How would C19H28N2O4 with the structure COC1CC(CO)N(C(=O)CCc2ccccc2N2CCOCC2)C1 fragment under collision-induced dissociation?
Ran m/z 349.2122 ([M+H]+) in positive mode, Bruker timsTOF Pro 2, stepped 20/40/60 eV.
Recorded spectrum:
strong [30-100%]: 349.2129 [C19H29N2O4+] 218.1179 [C13H16NO2+] 176.1072 [C11H14NO+]
medium [5-30%]: 146.0967 [C10H12N+] 144.0810 [C10H10N+] 174.0917 [C11H12NO+] 118.0655 [C8H8N+] 148.1124 [C10H14N+] 331.2021 [C19H27N2O3+] 132.0810 [C9H10N+] 190.1229 [C12H16NO+] 190.0865 [C11H12NO2+]
